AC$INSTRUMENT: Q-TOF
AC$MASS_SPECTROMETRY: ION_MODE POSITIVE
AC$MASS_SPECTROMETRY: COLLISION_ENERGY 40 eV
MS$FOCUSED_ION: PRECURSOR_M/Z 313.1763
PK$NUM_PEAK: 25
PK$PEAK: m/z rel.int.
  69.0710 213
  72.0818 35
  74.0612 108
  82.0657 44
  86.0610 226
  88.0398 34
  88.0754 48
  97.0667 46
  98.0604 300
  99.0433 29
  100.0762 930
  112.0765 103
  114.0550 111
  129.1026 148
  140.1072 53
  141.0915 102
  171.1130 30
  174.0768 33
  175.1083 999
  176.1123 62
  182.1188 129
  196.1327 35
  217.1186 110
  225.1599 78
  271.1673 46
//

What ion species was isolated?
[M+H]+
Give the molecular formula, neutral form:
C15H24N2O5
What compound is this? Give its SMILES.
CC(=O)N(CC(=O)O)CC1CN(C(=O)C2CC(C)C2)CCO1
Any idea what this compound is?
2-(N-{[4-(3-methylcyclobutanecarbonyl)morpholin-2-yl]methyl}acetamido)acetic acid
